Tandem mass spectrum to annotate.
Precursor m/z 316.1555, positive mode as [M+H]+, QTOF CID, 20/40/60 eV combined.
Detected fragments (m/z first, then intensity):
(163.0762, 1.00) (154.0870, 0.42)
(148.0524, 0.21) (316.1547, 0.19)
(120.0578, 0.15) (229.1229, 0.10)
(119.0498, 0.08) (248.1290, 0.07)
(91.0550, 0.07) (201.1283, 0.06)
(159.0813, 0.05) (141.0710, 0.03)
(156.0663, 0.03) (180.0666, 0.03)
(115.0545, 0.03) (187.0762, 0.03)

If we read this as [M+H]+, the neutral should be 316.1555 - 1.0073 = 315.1482 Da.
Neutral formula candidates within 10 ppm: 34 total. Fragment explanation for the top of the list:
C18H21NO4 +3.7 ppm, 100%
C12H22N5O3P +7.0 ppm, 97%
C13H19F2N5O2 -7.8 ppm, 95%
C11H18FN7O3 +8.6 ppm, 99%
Chosen: C18H21NO4. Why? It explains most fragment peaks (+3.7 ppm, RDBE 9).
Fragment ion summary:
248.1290 C14H18NO3+, loss of C4H4O
163.0762 C10H11O2+, loss of C8H11NO2
154.0870 C8H12NO2+, loss of C10H10O2
148.0524 C9H8O2+, loss of C9H14NO2
120.0578 C8H8O+, loss of C10H14NO3
119.0498 C8H7O+, loss of C10H15NO3
91.0550 C7H7+, loss of C11H15NO4; benzyl/tropylium
Best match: C1CN(C(=O)c2ccc(C(C)C)cc2O)CC(c2ccco2)O1 [C18H21NO4]
Isomers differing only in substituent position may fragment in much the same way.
